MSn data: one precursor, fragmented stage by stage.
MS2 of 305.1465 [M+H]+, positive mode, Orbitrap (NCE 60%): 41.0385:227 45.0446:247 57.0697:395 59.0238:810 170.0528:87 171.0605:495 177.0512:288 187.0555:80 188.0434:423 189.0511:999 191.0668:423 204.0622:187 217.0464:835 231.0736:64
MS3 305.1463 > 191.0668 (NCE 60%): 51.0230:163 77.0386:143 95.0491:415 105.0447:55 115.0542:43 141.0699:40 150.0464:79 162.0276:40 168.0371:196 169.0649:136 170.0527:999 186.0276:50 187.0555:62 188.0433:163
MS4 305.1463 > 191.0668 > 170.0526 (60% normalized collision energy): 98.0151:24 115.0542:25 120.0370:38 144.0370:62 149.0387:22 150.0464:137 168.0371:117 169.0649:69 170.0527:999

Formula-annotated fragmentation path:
C17H19F2N2O+ -(C5H10N2O)-> C12H9F2+ -(FH2)-> C12H7F+
{"formula": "C17H18F2N2O", "smiles": "CCCCNNC(=O)c1ccc(-c2cccc(F)c2F)cc1"}
